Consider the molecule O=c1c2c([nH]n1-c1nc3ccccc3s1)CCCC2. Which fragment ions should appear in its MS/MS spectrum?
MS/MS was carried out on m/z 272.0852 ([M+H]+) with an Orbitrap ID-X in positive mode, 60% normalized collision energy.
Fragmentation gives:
53.038 | 9 "C4H5+"
67.054 | 24
79.054 | 11
81.033 | 13
94.065 | 32
95.049 | 9
124.022 | 9
124.076 | 12
149.017 | 8
150.001 | 33
151.033 | 36
177.012 | 100
